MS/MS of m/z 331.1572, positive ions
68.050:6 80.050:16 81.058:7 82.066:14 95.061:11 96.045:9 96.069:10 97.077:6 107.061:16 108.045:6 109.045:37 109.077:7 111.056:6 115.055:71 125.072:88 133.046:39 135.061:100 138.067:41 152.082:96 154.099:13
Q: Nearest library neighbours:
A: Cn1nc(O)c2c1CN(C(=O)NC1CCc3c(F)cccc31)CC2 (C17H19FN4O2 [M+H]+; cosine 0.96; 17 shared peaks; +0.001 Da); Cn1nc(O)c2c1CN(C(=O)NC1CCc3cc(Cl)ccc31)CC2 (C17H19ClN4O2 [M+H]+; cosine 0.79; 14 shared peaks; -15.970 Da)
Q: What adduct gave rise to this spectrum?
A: [M+H]+
Q: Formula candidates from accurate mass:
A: C14H28F2O2S2 (+0.1 ppm), C17H19FN4O2 (+2.2 ppm), C11H21F3N4O4 (-4.7 ppm); 50 CHNOPSFCl formulas within 10 ppm
Q: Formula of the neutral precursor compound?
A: C17H19FN4O2
Q: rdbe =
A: 10
Q: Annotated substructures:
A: urea, benzene ring, pyrazole, aryl fluoride
Q: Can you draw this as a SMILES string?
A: Cn1nc(O)c2c1CN(C(=O)NC1CCc3cc(F)ccc31)CC2
Q: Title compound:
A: N-(5-fluoro-2,3-dihydro-1H-inden-1-yl)-3-hydroxy-1-methyl-1H,4H,5H,6H,7H-pyrazolo[3,4-c]pyridine-6-carboxamide
Q: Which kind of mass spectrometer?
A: Bruker timsTOF Pro 2
Q: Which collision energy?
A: 60 eV
Q: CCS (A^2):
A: 179.0
